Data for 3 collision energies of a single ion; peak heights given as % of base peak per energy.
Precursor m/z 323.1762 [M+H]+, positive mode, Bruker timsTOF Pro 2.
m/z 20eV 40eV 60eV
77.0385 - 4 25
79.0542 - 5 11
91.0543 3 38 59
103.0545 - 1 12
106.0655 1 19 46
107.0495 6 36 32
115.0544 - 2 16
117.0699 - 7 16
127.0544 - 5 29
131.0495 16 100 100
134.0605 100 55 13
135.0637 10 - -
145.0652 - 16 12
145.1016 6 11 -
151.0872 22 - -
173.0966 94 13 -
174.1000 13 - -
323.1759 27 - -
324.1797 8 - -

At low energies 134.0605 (C8H8NO+) dominates the spectrum; 131.0495 (C9H7O+) does so at high energies.
formula: C20H22N2O2
smiles: C(CC(=O)NC1CC2(CCC2)Oc2ccccc21)c1ccccn1
